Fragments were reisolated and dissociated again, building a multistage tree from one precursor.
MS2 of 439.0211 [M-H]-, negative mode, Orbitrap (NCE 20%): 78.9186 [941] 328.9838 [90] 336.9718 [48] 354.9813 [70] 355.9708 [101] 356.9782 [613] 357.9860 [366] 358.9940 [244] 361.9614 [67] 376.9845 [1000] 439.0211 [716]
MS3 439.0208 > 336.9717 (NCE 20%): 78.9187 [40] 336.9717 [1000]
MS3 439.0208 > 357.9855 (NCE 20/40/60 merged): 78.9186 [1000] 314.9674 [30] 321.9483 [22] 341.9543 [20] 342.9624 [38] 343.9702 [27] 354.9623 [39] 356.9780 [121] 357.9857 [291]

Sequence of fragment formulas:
C17H14BrF2N4O3- -(C2H8F2O2)-> C15H6BrN4O-
Formula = C17H15BrF2N4O3
Class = Benzenoids > Benzene and substituted derivatives > Benzoic acids and derivatives
Smiles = Cn1cnc2c(F)c(Nc3ccc(Br)cc3F)c(C(=O)NOCCO)cc21
Name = Binimetinib
